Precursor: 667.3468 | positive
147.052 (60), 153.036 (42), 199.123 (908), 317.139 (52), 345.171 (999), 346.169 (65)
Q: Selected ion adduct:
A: [2M+Na]+
Q: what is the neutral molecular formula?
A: C19H22N4O
Q: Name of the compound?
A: 2-{[2-(5-cyclobutyl-1,3,4-oxadiazol-2-yl)piperidin-1-yl]methyl}benzonitrile
Q: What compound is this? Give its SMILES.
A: N#Cc1ccccc1CN1CCCCC1c1nnc(C2CCC2)o1
Q: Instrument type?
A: Bruker timsTOF Pro 2
Q: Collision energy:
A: 60 eV
Q: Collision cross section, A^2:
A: 263.7
